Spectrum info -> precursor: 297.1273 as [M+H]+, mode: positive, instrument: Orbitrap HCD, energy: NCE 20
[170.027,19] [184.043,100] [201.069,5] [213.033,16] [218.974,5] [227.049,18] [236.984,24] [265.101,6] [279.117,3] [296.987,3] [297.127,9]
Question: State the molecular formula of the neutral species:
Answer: C14H20N2O3S
Question: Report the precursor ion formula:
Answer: C14H21N2O3S+
Question: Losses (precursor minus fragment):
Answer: CH4O (methanol) to 265.101
Question: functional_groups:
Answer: ester; amide; methoxy; thiazole
Question: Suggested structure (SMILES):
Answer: COC(=O)c1nc(CCNC(=O)C(C)C2CC2)sc1C
